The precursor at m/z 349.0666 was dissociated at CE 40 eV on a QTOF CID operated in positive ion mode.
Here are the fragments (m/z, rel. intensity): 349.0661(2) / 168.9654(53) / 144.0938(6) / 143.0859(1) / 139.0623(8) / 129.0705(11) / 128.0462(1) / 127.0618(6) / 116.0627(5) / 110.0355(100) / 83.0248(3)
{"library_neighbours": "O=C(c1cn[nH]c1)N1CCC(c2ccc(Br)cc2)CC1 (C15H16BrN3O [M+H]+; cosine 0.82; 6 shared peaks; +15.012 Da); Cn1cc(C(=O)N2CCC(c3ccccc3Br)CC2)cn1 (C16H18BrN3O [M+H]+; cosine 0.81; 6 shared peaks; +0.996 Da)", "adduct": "[M+H]+", "neutral_mass": "348.0586", "formula": "C15H17BrN4O", "smiles": "Cn1cnc(C(=O)N2CCCC2Cc2ccc(Br)cc2)n1"}
